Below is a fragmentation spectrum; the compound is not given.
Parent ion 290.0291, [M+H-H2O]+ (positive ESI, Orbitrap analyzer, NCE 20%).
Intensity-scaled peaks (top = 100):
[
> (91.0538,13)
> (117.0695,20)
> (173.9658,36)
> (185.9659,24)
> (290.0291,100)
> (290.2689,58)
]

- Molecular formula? C13H14BrN3O
- Molecular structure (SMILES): n1cc(Br)cnc1NCC(O)Cc1ccccc1
